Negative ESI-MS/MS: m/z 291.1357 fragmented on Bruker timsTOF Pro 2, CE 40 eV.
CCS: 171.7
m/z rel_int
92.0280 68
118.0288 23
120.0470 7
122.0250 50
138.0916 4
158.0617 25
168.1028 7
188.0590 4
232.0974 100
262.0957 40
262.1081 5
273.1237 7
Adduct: [M-H]-
Formula: C15H20N2O4
Fragments: 262.0957 C13H14N2O4-; 232.0974 C13H14NO3-; 158.0617 C10H8NO-; 122.0250 C6H4NO2-; 92.0280 C6H4O-
Groups: amide; nitro; benzene ring
Smiles: CCC(NC(=O)C1CCOCC1)c1cccc([N+](=O)[O-])c1
